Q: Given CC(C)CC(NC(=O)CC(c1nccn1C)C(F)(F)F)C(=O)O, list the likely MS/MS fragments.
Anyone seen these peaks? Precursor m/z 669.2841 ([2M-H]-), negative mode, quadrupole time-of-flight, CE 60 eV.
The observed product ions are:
strong (>30%): 121.041 130.087 [C6H12NO2-] 230.130 [C13H16N3O-] 246.125 274.120 [C14H16N3O3-]
medium (5-30%): 250.136 [C13H17FN3O-]
